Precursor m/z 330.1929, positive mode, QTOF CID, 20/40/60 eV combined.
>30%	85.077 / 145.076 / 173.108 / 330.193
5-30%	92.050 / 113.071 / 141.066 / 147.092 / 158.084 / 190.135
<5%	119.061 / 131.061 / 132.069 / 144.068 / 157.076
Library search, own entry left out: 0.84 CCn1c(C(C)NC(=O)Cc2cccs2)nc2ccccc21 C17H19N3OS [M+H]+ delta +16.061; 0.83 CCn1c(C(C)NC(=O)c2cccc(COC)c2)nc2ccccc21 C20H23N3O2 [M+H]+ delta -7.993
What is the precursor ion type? [M+H]+
Which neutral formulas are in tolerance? C17H23N5O2 (+1.4 ppm), C14H27ClF3N3 (+3.2 ppm), C12H21F2N9 (-9.6 ppm); 26 CHNOPSFCl formulas within 10 ppm
Formula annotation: C17H23N5O2
What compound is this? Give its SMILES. CCn1c(C(C)NC(=O)CN2CCNCC2=O)nc2ccccc21
